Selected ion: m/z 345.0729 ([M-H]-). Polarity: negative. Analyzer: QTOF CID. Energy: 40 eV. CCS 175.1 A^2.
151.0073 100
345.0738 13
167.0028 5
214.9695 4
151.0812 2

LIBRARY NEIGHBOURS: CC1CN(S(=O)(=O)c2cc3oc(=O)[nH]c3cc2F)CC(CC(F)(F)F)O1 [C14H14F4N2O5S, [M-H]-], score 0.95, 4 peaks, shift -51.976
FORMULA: C14H16F2N2O4S
SMILES: O=c1[nH]c2cc(F)c(S(=O)(=O)N3CCCC(CCF)C3)cc2o1
NAME: 5-fluoro-6-{[3-(2-fluoroethyl)piperidin-1-yl]sulfonyl}-2,3-dihydro-1,3-benzoxazol-2-one
